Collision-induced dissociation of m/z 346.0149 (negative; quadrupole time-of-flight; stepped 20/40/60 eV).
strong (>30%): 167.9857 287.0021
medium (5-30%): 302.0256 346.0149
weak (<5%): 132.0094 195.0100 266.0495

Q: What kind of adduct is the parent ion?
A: [M-H]-
Q: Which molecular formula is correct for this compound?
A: C13H14ClNO6S
Q: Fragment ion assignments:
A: 302.0256 C12H13ClNO4S-, 287.0021 C11H10ClNO4S-, 167.9857 C7H3ClNO2-
Q: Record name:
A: 2-[2-chloro-4-(1,1-dioxo-1lambda6-thiolane-3-amido)phenoxy]acetic acid
Q: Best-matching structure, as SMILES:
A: O=C(O)COc1ccc(NC(=O)C2CCS(=O)(=O)C2)cc1Cl
